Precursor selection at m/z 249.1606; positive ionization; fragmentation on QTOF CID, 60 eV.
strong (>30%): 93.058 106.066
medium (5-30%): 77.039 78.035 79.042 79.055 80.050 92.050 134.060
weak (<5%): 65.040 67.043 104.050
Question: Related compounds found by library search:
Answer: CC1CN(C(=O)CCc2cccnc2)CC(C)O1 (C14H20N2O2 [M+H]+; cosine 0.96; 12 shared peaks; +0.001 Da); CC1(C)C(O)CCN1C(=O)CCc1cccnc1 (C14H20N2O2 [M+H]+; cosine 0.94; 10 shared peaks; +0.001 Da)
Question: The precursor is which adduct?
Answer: [M+H]+
Question: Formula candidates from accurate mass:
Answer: C11H21FN2O3 (-1.2 ppm), C14H20N2O2 (+3.4 ppm), C13H25ClO2 (-4.0 ppm), C7H17FN8O (+9.6 ppm); 7 CHNOPSFCl formulas within 10 ppm
Question: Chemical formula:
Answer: C14H20N2O2
Question: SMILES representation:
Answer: O=C(CCc1cccnc1)N1CCOC(CC)C1
